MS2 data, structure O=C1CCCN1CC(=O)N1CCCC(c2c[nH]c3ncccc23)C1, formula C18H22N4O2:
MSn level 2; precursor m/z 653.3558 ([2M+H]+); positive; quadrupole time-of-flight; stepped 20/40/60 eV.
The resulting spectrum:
98.061 : 10 C5H8NO+
126.055 : 11 C6H8NO2+
133.077 : 2 C8H9N2+
202.134 : 13 C12H16N3+
327.182 : 100 C18H23N4O2+
